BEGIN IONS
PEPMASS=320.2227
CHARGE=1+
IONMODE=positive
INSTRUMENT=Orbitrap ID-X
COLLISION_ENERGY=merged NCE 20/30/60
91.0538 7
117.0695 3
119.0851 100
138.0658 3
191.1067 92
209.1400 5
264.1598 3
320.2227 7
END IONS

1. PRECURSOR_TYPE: [M+H]+
2. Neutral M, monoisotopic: 319.2147
3. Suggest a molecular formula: C19H29NO3
4. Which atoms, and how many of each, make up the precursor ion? C19H30NO3+
5. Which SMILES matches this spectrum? Cc1cc(C2OCCO2)c(C)cc1CNC1CCOC(C)(C)C1
